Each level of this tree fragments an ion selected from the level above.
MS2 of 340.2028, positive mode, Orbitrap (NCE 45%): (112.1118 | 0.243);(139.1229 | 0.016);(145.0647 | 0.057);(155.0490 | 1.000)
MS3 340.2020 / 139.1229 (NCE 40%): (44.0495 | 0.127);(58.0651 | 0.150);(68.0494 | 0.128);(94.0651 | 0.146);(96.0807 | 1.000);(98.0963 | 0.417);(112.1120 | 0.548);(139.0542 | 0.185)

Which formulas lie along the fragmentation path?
C20H26N3O2+, minus C12H11NO2 gives C8H15N2+
What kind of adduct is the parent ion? [M+H]+
What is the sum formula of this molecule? C20H25N3O2
Annotation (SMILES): c1cccc2cc(C(=O)NCC(=O)NCC3CCN(C)CC3)ccc12
